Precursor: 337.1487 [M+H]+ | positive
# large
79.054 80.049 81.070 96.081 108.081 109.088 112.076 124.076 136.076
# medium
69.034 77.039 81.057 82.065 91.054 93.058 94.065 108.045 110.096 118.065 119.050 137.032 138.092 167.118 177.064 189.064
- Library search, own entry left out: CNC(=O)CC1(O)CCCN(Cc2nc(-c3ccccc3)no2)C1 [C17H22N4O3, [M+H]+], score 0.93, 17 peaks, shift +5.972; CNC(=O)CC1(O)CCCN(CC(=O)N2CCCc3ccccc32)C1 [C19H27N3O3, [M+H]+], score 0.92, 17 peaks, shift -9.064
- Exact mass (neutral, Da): 336.1409
- MolecularFormula: C13H19F3N4O3
- Peak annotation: 112.076 C6H10NO+, 96.081 C6H10N+, 81.070 C6H9+
- Any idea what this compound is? 2-(3-hydroxy-1-{[3-(2,2,2-trifluoroethyl)-1,2,4-oxadiazol-5-yl]methyl}piperidin-3-yl)-N-methylacetamide
- Which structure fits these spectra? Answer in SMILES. CNC(=O)CC1(O)CCCN(Cc2nc(CC(F)(F)F)no2)C1
- MS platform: Bruker timsTOF Pro 2
- Energy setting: 60 eV
- CCS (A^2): 170.1
